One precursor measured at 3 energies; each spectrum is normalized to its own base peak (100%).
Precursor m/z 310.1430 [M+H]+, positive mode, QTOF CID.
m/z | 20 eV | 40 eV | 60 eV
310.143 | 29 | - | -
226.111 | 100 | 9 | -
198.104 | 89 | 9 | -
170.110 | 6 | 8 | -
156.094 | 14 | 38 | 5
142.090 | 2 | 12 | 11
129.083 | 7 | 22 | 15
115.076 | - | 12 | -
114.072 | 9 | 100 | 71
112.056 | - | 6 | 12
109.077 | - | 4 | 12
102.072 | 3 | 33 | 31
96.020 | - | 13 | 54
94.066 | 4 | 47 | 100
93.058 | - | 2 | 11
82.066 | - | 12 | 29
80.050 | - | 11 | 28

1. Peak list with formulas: 226.111 C9H13FN5O+, 198.104 C9H13FN3O+, 156.094 C7H11FN3+, 142.090 C7H11FN2+, 129.083 C6H10FN2+, 114.072 C6H9FN+, 112.056 C6H7FN+, 102.072 C5H9FN+
2. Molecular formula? C12H16FN7O2
3. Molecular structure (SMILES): Cc1nc(CN2CC(F)CC2CNC(=O)c2c[nH]nn2)no1
